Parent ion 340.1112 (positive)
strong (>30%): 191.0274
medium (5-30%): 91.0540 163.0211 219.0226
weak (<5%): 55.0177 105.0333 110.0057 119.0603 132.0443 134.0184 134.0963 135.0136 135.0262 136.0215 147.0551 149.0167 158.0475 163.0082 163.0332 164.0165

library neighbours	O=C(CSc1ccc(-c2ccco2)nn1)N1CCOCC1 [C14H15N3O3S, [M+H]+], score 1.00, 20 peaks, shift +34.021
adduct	[M+H]+
formula	C18H17N3O2S
smiles	Cc1cc(C)cc(NC(=O)CSc2ccc(-c3ccco3)nn2)c1
instrument	Orbitrap ID-X
collision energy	NCE 60%
